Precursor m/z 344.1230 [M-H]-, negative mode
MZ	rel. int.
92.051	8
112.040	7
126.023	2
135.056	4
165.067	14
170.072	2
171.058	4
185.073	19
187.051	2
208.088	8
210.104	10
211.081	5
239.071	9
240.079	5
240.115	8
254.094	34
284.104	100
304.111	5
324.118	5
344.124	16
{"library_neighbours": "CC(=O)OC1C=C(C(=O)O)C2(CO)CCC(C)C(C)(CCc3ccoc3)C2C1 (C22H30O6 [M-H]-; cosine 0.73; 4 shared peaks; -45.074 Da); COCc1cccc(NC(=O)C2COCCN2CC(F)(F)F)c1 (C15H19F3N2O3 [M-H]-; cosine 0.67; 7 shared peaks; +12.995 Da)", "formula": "C15H18F3N3O3", "precursor_ion": "C15H17F3N3O3-", "fragments": "284.104 C15H14N3O3-, 185.073 C8H10FN2O2-, 165.067 C8H9N2O2-, 112.040 C5H6NO2-, 92.051 C6H6N-", "groups": "amide, tertiary amine, benzene ring, morpholine, trifluoromethyl", "smiles": "O=C(CNC(=O)C1COCCN1CC(F)(F)F)Nc1ccccc1", "instrument": "Bruker timsTOF Pro 2", "collision_energy": "20/40/60 eV combined", "ccs": "176.1"}
